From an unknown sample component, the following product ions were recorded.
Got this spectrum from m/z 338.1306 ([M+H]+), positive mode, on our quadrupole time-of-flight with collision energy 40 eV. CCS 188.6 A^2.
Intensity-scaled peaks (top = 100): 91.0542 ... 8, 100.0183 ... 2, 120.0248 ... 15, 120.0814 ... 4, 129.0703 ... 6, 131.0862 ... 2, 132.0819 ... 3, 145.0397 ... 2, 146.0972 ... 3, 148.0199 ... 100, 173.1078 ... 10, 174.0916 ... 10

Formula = C19H16FN3O2
Smiles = N#Cc1cc(C(=O)NC2CCC(=O)NC2c2ccccc2)ccc1F
